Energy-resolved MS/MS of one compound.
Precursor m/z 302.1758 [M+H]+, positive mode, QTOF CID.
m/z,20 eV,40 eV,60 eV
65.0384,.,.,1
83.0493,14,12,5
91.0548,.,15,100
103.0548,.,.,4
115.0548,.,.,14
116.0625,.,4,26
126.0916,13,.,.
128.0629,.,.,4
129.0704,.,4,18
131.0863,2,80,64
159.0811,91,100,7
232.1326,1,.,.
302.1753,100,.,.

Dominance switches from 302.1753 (C18H24NO3+) to 91.0548 (C7H7+) across the collision energy range.
- Elemental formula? C18H23NO3
- Top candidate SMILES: O=C(c1cccc2c1CCCC2)N1CCOC2(CCOC2)C1
